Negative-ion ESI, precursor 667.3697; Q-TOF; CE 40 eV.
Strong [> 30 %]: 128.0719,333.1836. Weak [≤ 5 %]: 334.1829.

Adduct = [2M-H]-
Formula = C18H26N2O4
Groups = carboxylic acid; urea; benzene ring; piperidine
Smiles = CC(C)c1ccccc1OCCNC(=O)N1CCCC(C(=O)O)C1
